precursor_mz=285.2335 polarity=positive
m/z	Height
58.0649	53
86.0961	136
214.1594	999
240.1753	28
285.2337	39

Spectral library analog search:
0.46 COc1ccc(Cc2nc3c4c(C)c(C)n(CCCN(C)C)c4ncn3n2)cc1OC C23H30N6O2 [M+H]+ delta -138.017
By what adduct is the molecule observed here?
[M+H]+
Q: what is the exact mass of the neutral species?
284.2252
Neutral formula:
C19H28N2
What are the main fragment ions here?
214.1594 C15H20N+, 86.0961 C5H12N+, 58.0649 C3H8N+
Superclass/class:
Indoles and derivatives / N-alkylindoles
Give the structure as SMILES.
CN(C)CCCn1c2c(c3ccccc31)CCCCCC2
Putative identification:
Iprindole
Which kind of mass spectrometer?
Orbitrap ID-X
Which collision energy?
NCE 30%
